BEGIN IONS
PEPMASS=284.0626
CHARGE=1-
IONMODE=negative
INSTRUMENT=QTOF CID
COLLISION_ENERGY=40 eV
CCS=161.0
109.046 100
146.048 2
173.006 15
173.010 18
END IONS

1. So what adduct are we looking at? [M-H]-
2. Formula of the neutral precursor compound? C10H12FN5O2S
3. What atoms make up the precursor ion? C10H11FN5O2S-
4. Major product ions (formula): 109.046 C7H6F-
5. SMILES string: Cc1cc(S(=O)(=O)NCc2nnnn2C)ccc1F
